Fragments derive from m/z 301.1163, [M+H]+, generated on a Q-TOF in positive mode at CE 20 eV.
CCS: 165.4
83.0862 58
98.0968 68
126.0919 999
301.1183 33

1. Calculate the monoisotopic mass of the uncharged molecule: 300.1086
2. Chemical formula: C14H15F3N2O2
3. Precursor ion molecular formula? C14H16F3N2O2+
4. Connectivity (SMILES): Fc1c(F)cc(NC(=O)C(=O)N2CCCCCC2)cc1F
